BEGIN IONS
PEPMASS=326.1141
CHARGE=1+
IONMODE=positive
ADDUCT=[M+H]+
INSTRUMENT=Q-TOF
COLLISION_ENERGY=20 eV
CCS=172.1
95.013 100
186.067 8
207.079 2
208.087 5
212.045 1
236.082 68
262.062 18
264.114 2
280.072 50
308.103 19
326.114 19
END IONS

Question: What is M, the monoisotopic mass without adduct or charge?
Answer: 325.1063
Question: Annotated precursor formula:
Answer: C17H16N3O4+
Question: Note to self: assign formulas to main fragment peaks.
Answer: 280.072 C15H10N3O3+; 236.082 C14H10N3O+; 95.013 C5H3O2+
Question: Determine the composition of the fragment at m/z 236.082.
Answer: C14H10N3O+
Question: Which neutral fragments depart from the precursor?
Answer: C2H6O (ethanol) to 280.072
Question: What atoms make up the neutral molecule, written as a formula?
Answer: C17H15N3O4
Question: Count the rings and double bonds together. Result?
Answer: 12
Question: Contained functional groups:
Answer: ester, amide, benzene ring, furan, pyrazole
Question: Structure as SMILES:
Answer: CCOC(=O)c1ccn(-c2ccccc2NC(=O)c2ccoc2)n1
Question: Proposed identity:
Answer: ethyl 1-[2-(furan-3-amido)phenyl]-1H-pyrazole-3-carboxylate
